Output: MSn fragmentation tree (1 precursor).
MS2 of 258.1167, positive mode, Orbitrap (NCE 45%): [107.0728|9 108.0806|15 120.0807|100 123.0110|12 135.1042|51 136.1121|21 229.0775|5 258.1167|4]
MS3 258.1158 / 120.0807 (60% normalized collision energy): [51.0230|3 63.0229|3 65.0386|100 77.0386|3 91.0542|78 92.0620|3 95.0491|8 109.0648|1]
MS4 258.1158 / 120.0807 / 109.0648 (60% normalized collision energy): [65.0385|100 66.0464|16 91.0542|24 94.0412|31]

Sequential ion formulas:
C12H20NO3S+, minus C4H10O3S gives C8H10N+
Q: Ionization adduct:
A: [M+H]+
Q: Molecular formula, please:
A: C12H19NO3S
Q: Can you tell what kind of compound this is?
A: Toluenes
Q: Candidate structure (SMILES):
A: CCN(CCCS(=O)(=O)O)c1cccc(C)c1
